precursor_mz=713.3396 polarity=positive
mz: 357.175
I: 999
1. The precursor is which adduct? [2M+H]+
2. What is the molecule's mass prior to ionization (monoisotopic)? 356.1671
3. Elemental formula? C19H24N4OS
4. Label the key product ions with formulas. 357.175 C19H25N4OS+
5. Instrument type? Bruker timsTOF Pro 2
6. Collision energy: 20 eV
7. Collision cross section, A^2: 250.5
